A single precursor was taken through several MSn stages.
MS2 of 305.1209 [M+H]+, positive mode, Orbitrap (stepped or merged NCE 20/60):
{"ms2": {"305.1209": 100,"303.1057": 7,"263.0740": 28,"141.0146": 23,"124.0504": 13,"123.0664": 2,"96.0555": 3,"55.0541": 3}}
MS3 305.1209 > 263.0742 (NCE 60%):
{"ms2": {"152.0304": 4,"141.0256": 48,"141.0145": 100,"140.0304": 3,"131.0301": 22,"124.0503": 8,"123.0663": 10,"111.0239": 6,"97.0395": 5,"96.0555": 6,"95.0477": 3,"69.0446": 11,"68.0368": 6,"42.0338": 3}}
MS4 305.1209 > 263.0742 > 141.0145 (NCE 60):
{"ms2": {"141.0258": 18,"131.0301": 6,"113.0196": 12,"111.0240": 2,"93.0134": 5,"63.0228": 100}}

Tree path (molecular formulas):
C15H15F2N4O+ -(C3H6)-> C12H9F2N4O+ -(C5H6N4)-> C7H3F2O+
Q: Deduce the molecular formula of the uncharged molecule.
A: C15H14F2N4O
Q: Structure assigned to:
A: 3,5-DIFLUORO-N-[2-(PYRROLIDIN-1-YL)PYRIMIDIN-5-YL]BENZAMIDE
Q: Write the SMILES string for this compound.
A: O=C(Nc1cnc(N2CCCC2)nc1)c1cc(F)cc(F)c1
